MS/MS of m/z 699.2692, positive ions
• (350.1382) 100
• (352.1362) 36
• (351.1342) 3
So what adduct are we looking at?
[2M+H]+
If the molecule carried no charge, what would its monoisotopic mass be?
349.1306
What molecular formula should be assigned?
C16H20ClN5O2
Product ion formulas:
350.1382 C16H21ClN5O2+
Instrument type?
Bruker timsTOF Pro 2
Collision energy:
20 eV
CCS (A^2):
246.0
